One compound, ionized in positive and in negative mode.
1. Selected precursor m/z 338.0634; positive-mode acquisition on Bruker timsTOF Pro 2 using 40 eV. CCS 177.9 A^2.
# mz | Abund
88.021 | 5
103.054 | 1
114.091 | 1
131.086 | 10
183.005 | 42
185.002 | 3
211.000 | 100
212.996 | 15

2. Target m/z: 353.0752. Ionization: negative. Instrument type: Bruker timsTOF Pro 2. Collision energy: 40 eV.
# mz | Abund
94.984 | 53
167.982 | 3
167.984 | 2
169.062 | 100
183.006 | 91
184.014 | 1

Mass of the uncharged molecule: 354.0827 from 338.0634 as [M+H-NH3]+; 354.0825 from 353.0752 as [M-H]-.
1. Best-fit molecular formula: C14H18N4O3S2
2. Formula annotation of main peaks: from the [M+H-NH3]+ precursor, 211.000 C8H7N2OS2+; 183.005 C7H7N2S2+
3. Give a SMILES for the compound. CN(C)c1nc2sc(C(=O)NC3(C(N)=O)CCOCC3)cc2s1
